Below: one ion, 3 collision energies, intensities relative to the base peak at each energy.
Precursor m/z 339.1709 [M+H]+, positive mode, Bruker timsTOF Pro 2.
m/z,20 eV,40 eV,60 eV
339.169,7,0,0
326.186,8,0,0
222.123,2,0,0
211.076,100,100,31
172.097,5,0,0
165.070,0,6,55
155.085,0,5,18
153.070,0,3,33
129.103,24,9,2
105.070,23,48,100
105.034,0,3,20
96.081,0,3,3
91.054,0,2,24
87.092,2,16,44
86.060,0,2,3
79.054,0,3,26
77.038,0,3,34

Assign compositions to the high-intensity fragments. 211.076 C14H11O2+; 165.070 C13H9+; 155.085 C12H11+; 153.070 C12H9+; 129.103 C6H13N2O+; 105.034 C7H5O+; 91.054 C7H7+; 87.092 C4H11N2+. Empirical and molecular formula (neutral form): C20H22N2O3. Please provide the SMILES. N1(C(=O)c2cc(Cc3ccccc3)ccc2O)CCN(C(C)=O)CC1. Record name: 1-[4-(5-benzyl-2-hydroxybenzoyl)piperazin-1-yl]ethan-1-one.
